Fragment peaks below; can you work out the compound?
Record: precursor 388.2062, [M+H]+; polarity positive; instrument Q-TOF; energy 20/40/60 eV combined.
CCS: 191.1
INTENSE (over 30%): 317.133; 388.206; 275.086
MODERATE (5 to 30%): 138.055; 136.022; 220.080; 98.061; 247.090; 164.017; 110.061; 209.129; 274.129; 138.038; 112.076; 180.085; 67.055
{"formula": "C21H29N3O2S", "smiles": "CC1CCN(C(=O)C2CCN(C(=O)N3CCCC3)CC2)c2ccccc2S1"}
